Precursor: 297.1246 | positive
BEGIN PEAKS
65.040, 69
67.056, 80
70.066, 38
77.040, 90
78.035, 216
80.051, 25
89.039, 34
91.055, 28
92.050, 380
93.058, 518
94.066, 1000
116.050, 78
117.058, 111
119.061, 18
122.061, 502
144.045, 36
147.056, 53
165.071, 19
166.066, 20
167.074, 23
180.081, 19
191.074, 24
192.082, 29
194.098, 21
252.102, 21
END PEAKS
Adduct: [M+H]+
Formula: C17H16N2O3
Fragments: 122.061 C7H8NO+; 117.058 C8H7N+; 116.050 C8H6N+; 94.066 C6H8N+; 93.058 C6H7N+; 92.050 C6H6N+; 78.035 C5H4N+; 77.040 C6H5+
Diagnostic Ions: 91.055 = benzyl/tropylium; 77.040 = phenyl
Smiles: COC(=O)c1ccc2c(c1)CN(C(=O)c1ccc(C)nc1)C2
Instrument: Bruker timsTOF Pro 2
Collision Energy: 60 eV
